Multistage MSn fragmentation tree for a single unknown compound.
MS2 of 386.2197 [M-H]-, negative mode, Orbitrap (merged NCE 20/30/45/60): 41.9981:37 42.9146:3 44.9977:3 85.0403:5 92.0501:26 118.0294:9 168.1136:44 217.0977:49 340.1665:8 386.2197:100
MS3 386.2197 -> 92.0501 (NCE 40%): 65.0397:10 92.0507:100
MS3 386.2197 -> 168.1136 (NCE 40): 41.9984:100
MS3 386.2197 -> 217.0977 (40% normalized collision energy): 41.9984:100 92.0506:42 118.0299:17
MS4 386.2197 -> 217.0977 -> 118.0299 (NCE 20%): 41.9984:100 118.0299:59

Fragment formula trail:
C20H28N5O3- -(C14H22N4O3)-> C6H6N-
C20H28N5O3- -(C12H14N2O2)-> C8H14N3O-
C20H28N5O3- -(C8H15N3O)-> C12H13N2O2- -(C5H9NO)-> C7H4NO-
Q: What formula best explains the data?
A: C20H29N5O3
Q: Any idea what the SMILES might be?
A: CC(C)(C)NC(=O)c1cccc(NC(=O)N2CCC(N3CCNC3=O)CC2)c1
